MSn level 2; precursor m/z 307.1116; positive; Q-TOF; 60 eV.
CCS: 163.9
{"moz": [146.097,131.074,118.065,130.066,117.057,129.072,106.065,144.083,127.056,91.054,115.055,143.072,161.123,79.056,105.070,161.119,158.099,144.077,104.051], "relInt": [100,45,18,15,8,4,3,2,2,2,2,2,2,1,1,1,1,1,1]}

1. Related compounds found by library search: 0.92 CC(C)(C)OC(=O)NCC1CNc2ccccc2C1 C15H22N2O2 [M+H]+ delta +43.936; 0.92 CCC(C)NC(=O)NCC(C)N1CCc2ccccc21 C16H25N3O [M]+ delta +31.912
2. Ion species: [M+H]+
3. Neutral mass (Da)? 306.1038
4. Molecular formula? C15H18N2O3S
5. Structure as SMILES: CC1(C)CCN(S(=O)(=O)Cc2ccon2)c2ccccc21
